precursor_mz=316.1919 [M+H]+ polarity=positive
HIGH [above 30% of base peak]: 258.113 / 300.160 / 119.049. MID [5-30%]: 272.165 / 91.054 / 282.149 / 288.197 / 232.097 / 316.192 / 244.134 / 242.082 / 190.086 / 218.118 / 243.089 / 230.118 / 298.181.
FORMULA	C19H25NO3
FRAGMENTS	300.160 C18H22NO3+; 288.197 C18H26NO2+; 282.149 C18H20NO2+; 272.165 C17H22NO2+; 258.113 C15H16NO3+; 232.097 C13H14NO3+; 119.049 C8H7O+; 91.054 C7H7+
NEUTRAL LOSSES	CO (carbon monoxide) to 288.197
DIAGNOSTIC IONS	91.054 = benzyl/tropylium
SMILES	COc1cc2c(cc1OC)C1=CC(=O)C(CC(C)C)CN1CC2
INSTRUMENT	Orbitrap ID-X
COLLISION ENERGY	60% (normalized)
